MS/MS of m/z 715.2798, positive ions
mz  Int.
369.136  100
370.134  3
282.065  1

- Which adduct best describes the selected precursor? [2M+Na]+
- Chemical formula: C17H22N4O2S
- Which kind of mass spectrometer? Bruker timsTOF Pro 2
- Energy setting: 20/40/60 eV combined
- Collision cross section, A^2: 266.4
